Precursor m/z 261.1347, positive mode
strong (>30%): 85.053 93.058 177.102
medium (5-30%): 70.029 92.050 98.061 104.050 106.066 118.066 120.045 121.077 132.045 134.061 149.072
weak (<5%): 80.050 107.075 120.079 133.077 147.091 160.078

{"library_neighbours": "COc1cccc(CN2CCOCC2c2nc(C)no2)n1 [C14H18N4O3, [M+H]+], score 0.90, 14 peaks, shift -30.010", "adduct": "[M+H]+", "formula": "C13H16N4O2", "fragments": "177.102 C10H13N2O+, 149.072 C8H9N2O+, 132.045 C8H6NO+, 106.066 C7H8N+, 93.058 C6H7N+", "groups": "tertiary amine; pyridine; morpholine", "smiles": "Cc1noc(C2COCCN2Cc2ccccn2)n1", "instrument": "Bruker timsTOF Pro 2", "collision_energy": "40 eV", "ccs": "155.3"}
